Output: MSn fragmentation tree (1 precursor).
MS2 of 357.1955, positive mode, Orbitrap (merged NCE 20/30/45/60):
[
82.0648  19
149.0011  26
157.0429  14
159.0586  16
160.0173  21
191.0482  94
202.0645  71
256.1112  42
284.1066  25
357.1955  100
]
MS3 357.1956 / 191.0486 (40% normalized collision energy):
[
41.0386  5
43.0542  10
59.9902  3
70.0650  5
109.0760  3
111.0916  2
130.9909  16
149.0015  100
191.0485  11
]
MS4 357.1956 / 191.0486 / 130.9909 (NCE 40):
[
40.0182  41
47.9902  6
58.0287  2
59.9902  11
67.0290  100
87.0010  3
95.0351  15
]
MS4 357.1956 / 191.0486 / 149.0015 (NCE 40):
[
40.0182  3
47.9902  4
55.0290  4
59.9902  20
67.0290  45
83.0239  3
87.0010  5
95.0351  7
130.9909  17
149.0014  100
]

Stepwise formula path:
C16H29N4O3S+, minus C10H18N2 gives C6H11N2O3S+, minus C3H8O gives C3H3N2O2S+
C16H29N4O3S+, minus C10H18N2 gives C6H11N2O3S+, minus C3H6 gives C3H5N2O3S+
Question: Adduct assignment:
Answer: [M+H]+
Question: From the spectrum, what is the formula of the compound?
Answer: C16H28N4O3S
Question: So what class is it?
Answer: Piperidinecarboxylic acids and derivatives
Question: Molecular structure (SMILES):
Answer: CCC(C)NC(=O)C1CCN(S(=O)(=O)c2cn(C(C)C)cn2)CC1
Question: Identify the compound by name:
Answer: N-(BUTAN-2-YL)-1-{[1-(PROPAN-2-YL)-1H-IMIDAZOL-4-YL]SULFONYL}PIPERIDINE-4-CARBOXAMIDE
